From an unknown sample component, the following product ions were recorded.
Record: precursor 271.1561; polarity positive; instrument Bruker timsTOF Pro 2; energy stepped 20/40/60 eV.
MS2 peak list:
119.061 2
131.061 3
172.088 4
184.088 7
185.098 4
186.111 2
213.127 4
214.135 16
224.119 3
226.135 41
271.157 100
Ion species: [M+H]+
Q: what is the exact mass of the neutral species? 270.1481
Chemical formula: C15H18N4O
Sum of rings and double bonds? 9
Which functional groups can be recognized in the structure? amide, primary amine, benzene ring, imidazole
Structure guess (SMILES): NCC(=O)Nc1ccc(-c2ncc3n2CCCC3)cc1
Which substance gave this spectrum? 2-amino-N-(4-{5H,6H,7H,8H-imidazo[1,5-a]pyridin-3-yl}phenyl)acetamide
